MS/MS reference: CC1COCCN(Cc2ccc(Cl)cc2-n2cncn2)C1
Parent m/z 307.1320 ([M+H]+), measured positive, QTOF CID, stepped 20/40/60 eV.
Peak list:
102.0466 7
103.0421 14
130.0533 10
157.0642 100
165.0219 7
192.0331 51
307.1326 63
Collision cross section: 167.2
